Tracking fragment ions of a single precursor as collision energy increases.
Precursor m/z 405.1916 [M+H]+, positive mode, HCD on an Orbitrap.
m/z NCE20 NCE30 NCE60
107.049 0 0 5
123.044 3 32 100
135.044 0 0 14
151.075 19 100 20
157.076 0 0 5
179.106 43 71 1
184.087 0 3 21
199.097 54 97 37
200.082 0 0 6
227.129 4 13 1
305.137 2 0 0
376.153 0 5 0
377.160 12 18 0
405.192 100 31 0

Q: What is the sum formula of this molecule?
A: C23H24N4O3
Q: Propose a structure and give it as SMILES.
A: CCOc1ccc(Cc2nc(-c3cccc(-c4ccnn4C)c3)no2)cc1OCC
Q: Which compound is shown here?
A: 5-[(3,4-DIETHOXYPHENYL)METHYL]-3-[3-(1-METHYL-1H-PYRAZOL-5-YL)PHENYL]-1,2,4-OXADIAZOLE
